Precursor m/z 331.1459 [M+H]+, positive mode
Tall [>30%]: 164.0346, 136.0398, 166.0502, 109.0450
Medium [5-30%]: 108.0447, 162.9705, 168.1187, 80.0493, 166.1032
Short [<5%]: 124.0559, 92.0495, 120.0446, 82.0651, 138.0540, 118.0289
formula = C18H19FN2O3
fragments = 168.1187 C10H15FN+; 166.1032 C10H13FN+; 166.0502 C8H8NO3+; 164.0346 C8H6NO3+; 136.0398 C7H6NO2+; 109.0450 C7H6F+; 108.0447 C6H6NO+; 80.0493 C5H6N+
smiles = CCCN(Cc1ccccc1F)C(=O)c1cc(C(=O)O)cnc1C
instrument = Bruker timsTOF Pro 2
collision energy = 40 eV
ccs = 176.9
